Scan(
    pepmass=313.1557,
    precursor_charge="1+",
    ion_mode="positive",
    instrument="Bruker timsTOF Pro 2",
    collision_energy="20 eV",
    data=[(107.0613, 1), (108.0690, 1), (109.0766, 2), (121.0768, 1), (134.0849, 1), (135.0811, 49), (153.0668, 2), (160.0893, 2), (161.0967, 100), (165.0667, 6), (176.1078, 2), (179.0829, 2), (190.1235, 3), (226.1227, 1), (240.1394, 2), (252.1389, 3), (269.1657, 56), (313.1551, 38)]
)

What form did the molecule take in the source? [M+H]+. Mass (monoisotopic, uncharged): 312.1474. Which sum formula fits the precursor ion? C18H21N2O3+. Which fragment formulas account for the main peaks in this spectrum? 269.1657 C17H21N2O+, 161.0967 C11H13O+, 135.0811 C9H11O+. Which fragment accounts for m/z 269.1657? C17H21N2O+. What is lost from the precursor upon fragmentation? CO2 (carbon dioxide) to 269.1657. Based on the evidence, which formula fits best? C18H20N2O3. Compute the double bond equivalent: 10. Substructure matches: carboxylic acid, methoxy, tertiary amine, benzene ring, pyridine. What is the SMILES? COc1ccc2c(c1)CCCN(C(C(=O)O)c1cccnc1)C2.
